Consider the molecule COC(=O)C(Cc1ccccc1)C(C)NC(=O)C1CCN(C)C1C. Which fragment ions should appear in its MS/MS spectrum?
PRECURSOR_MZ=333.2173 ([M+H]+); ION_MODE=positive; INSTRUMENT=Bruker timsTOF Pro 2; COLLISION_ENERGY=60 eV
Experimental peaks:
69.035 | 22 "C4H5O+"; 69.071 | 5 "C5H9+"; 81.058 | 5 "C5H7N+"; 82.066 | 5 "C5H8N+"; 83.074 | 6 "C5H9N+"; 91.055 | 100 "C7H7+"; 96.081 | 13 "C6H10N+"; 98.097 | 31 "C6H12N+"; 103.055 | 3 "C8H7+"; 115.055 | 6 "C9H7+"; 116.062 | 10 "C9H8+"; 121.065 | 5 "C8H9O+"; 126.092 | 7 "C7H12NO+"; 129.071 | 11 "C10H9+"; 131.086 | 46 "C10H11+"
Ion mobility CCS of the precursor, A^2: 181.7
